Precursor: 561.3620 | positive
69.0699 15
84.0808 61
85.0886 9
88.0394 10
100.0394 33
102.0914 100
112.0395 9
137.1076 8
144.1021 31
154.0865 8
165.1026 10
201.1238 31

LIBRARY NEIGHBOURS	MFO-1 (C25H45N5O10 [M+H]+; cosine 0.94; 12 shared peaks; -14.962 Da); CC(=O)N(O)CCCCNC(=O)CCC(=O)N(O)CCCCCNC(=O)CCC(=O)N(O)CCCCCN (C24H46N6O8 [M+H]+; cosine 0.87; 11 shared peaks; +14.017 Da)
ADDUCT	[M+H]+
NEUTRAL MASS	560.3534
CANDIDATE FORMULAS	C30H54Cl2F4 (+1.5 ppm), C28H51Cl2FN6 (+2.0 ppm), C25H48N6O8 (+2.4 ppm), C22H52N6O8S (-3.6 ppm); 93 CHNOPSFCl formulas within 5 ppm
FORMULA	C25H48N6O8
FRAGMENTS	201.1238 C9H17N2O3+; 144.1021 C7H14NO2+; 102.0914 C5H12NO+; 100.0394 C4H6NO2+; 84.0808 C5H10N+
NP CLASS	Fatty acids / Fatty amides / N-acyl amines
SMILES	N(O)(CCCCCNC(=O)CCC(=O)N(O)CCCCCNC(=O)CCC(=O)N(O)CCCCCN)C(C)=O
NAME	deferoxamine
MAIN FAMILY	Streptomycetaceae
INSTRUMENT	Orbitrap ID-X
COLLISION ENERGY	60% (normalized)
